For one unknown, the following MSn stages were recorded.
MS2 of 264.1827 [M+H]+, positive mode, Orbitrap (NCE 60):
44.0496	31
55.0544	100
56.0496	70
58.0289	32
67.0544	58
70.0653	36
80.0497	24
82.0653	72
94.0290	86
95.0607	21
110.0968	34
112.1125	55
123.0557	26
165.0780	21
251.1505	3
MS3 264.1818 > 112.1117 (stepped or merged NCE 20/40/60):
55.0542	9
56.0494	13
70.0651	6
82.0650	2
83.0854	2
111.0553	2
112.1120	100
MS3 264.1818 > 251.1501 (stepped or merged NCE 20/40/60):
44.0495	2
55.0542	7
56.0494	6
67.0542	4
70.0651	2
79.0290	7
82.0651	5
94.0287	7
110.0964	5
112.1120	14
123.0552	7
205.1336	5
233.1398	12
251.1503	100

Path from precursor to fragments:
C13H22N5O+ -(C6H8N4O)-> C7H14N+
1. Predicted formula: C13H21N5O
2. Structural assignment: CNC(=O)c1ccc(N2CCC(CCN)CC2)nn1
